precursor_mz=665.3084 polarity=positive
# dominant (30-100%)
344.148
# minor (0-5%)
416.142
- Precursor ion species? [2M+Na]+
- Neutral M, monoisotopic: 321.1590
- Formula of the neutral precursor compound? C18H19N5O
- Instrument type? Bruker timsTOF Pro 2
- CE: 20 eV
- Collision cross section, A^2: 274.6
